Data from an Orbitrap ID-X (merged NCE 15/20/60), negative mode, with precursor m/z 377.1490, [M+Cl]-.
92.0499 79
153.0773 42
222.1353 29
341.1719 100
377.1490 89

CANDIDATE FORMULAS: C15H32FO3PS (+0.6 ppm), C17H22N6O2 (-2.4 ppm), C25H23F (+3.6 ppm), C17H24F6 (+4.0 ppm); 24 CHNOPSFCl formulas within 5 ppm
FORMULA: C17H22N6O2
RDBE: 10
GROUPS: urea; benzene ring; morpholine; pyrimidine
SMILES: CN(C)c1nc(N2CCOCC2)ncc1NC(=O)Nc1ccccc1
